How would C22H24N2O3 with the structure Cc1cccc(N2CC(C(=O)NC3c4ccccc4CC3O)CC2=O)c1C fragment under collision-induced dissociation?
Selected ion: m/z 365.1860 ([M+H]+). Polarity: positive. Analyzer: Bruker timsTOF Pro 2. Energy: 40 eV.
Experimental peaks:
TALL: 133.066, 134.097
MEDIUM: 105.071, 115.055, 188.108
SHORT: 79.055, 91.055, 132.082, 233.129
